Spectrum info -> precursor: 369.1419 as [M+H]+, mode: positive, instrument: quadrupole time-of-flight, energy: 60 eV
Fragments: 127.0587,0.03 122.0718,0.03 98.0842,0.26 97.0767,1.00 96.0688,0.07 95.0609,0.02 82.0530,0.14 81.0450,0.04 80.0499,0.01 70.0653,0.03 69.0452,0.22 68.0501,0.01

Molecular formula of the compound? C16H24N4O2S2. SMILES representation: CN1CCN(S(=O)(=O)c2ccc(C(C)(C)C)s2)CC1c1ncc[nH]1.
